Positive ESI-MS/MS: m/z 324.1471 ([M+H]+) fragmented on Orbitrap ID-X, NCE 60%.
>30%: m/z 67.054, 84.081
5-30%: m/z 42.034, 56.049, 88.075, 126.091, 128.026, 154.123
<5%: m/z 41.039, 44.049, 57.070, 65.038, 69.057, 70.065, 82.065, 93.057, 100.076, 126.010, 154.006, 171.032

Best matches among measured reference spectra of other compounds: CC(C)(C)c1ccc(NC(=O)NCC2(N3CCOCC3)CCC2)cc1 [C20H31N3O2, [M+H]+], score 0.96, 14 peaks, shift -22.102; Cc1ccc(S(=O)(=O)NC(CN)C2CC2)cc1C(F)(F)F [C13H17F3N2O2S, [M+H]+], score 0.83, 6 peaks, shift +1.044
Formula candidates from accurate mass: C16H22ClN3O2 (-0.7 ppm), C14H18FN5O3 (+1.4 ppm), C10H22F4N3O2P (+3.9 ppm), C9H19ClFN9O (+4.1 ppm); 16 CHNOPSFCl formulas within 5 ppm
State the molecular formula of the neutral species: C16H22ClN3O2
Annotate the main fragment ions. 88.075 C4H10NO+; 84.081 C5H10N+; 67.054 C5H7+
Double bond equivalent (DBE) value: 7
Structure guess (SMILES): O=C(NCC1(N2CCOCC2)CCC1)Nc1ccccc1Cl
